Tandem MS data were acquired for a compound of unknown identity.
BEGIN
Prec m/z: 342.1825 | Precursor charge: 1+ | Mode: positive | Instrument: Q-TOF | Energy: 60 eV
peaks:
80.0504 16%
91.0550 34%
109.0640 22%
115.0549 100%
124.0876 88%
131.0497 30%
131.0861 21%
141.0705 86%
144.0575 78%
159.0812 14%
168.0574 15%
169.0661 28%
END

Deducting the [M+H]+ adduct from the precursor gives 342.1825 - 1.0073 = 341.1752 Da.
Accurate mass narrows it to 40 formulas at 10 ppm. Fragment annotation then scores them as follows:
C19H23N3O3 +3.8 ppm, 97%
C13H24N7O2P +6.8 ppm, 95%
C14H21F2N7O -6.9 ppm, 95%
C12H20FN9O2 +8.3 ppm, 100%
Fragment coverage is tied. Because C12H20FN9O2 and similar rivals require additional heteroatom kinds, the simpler C19H23N3O3 is chosen (+3.8 ppm; RDBE 10).
MS2 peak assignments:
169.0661 C12H9O+, loss of C7H15N3O2
144.0575 C8H6N3+, loss of C11H18O3
141.0705 C11H9+, loss of C8H15N3O3
131.0497 C9H7O+, loss of C10H17N3O2
124.0876 C6H10N3+, loss of C13H14O3
115.0549 C9H7+, loss of C10H17N3O3
91.0550 C7H7+, loss of C12H17N3O3
Putative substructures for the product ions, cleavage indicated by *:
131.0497 *C1(*)CCOc2ccccc21
124.0876 *CCc1cc(N*)n(C)n1
These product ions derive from n1(C)nc(CCOC)cc1NC(=O)C1CC12CCOc1ccccc12, molecular formula C19H23N3O3.
